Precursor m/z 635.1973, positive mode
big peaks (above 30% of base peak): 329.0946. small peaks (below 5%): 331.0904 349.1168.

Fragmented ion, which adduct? [2M+Na]+
What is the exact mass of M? 306.1038
What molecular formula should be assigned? C15H18N2O3S
Give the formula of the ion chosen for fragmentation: C30H36N4NaO6S2+
Which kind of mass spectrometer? Bruker timsTOF Pro 2
Energy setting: 40 eV
CCS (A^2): 266.3
